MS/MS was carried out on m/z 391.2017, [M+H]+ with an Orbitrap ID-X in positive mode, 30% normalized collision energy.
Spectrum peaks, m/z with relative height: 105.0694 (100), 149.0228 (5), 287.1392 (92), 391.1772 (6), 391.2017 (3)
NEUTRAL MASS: 390.1943
FORMULA: C24H26N2O3
PRECURSOR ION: C24H27N2O3+
FRAGMENTS: 287.1392 C16H19N2O3+; 149.0228 C8H5O3+; 105.0694 C8H9+
RDBE: 13
SMILES: Cc1ccc(COc2cn(CC(=O)NCCc3ccccc3)c(C)cc2=O)cc1
